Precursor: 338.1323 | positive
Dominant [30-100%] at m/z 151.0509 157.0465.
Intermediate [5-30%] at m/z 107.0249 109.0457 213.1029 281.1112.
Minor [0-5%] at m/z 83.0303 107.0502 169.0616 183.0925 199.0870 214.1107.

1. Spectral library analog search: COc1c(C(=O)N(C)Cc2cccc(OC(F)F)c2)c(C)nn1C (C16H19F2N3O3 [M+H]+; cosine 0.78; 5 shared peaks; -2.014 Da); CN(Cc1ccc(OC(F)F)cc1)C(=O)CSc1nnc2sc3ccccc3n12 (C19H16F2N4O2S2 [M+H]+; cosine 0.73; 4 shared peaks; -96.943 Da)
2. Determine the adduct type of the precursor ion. [M+H]+
3. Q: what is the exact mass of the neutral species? 337.1238
4. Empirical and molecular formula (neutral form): C16H17F2N3O3
5. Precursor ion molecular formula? C16H18F2N3O3+
6. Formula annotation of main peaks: 157.0465 C8H7F2O+
7. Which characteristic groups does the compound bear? amide, benzene ring, imidazole
8. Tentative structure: CN(Cc1cccc(OC(F)F)c1)C(=O)c1cn2c(n1)COCC2
9. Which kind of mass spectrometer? Bruker timsTOF Pro 2
10. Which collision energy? 40 eV
